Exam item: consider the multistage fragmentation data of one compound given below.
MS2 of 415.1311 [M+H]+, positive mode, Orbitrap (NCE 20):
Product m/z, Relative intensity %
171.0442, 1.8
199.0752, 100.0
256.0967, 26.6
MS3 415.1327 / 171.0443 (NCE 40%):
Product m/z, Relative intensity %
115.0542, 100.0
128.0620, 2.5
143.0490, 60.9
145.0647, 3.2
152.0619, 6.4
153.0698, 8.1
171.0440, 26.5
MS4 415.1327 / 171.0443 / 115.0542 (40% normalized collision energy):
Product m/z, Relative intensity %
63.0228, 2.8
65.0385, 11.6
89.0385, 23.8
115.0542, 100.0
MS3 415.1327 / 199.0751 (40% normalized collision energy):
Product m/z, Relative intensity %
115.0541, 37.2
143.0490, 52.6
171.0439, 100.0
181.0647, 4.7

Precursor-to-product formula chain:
C21H23N2O5S+, minus C10H16N2O3S gives C11H7O2+, minus C2O2 gives C9H7+
C21H23N2O5S+, minus C8H12N2O3S gives C13H11O2+
FORMULA	C21H22N2O5S
NAME	nafcillin
SMILES	CCOc1ccc2ccccc2c1C(=O)NC1C(=O)N2C1SC(C)(C)C2C(=O)O
